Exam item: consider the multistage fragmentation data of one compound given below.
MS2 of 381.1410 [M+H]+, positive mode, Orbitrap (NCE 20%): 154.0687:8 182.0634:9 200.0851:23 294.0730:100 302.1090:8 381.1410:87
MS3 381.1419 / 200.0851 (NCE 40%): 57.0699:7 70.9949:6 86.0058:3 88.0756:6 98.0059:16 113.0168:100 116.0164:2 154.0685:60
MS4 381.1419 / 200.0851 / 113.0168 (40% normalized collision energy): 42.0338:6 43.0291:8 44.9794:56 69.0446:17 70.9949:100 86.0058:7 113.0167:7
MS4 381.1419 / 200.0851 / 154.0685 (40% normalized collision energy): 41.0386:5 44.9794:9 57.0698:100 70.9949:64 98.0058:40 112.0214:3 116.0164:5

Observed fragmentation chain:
C17H25N4O2S2+, minus C9H11NOS gives C8H14N3OS+, minus C4H9NO gives C4H5N2S+
C17H25N4O2S2+, minus C9H11NOS gives C8H14N3OS+, minus H2N2O gives C8H12NS+
Formula	C17H24N4O2S2
Smiles	CC(C)(C)c1nc(CC(=O)Nc2nc(CN3CCOCC3)cs2)cs1
